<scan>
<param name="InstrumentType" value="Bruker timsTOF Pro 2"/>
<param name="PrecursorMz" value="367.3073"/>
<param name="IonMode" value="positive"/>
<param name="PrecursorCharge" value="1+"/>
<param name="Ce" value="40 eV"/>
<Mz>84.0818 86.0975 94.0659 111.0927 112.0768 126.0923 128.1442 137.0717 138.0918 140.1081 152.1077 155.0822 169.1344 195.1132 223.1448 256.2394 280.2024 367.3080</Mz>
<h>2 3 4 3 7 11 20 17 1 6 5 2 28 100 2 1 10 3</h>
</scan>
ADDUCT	[M+H]+
NEUTRAL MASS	366.2995
FORMULA	C20H38N4O2
SMILES	CCCN(CC)CC(C)NC(=O)C1CCCN(C(=O)NC2CCCC2)C1
